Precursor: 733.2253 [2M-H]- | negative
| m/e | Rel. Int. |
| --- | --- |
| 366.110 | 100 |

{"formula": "C19H17N3O5", "instrument": "Bruker timsTOF Pro 2", "collision_energy": "20 eV", "ccs": "261.5"}
